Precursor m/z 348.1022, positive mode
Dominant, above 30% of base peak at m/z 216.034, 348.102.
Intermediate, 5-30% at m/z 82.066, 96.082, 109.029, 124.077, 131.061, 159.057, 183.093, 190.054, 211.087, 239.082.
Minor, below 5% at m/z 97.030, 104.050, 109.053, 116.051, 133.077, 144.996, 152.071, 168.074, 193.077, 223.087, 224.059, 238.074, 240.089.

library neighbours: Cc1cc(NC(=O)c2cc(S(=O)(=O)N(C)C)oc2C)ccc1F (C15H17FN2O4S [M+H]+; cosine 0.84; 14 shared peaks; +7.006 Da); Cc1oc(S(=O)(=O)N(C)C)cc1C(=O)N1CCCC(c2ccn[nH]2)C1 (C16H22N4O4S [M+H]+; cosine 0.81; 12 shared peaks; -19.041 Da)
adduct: [M+H]+
candidate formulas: C14H22NO5PS (-2.0 ppm), C16H17N3O4S (+2.7 ppm), C14H19FNO6P (+4.4 ppm), C15H20Cl2FN3O (-5.3 ppm), C12H10F5N7 (+9.0 ppm); 87 CHNOPSFCl formulas within 10 ppm
formula: C16H17N3O4S
smiles: O=C(Nc1ccc2[nH]ccc2c1)c1cc(S(=O)(=O)N(C)C)oc1C
name: 5-(dimethylsulfamoyl)-N-(1H-indol-5-yl)-2-methylfuran-3-carboxamide
instrument: Bruker timsTOF Pro 2
collision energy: 20/40/60 eV combined
ccs: 189.5
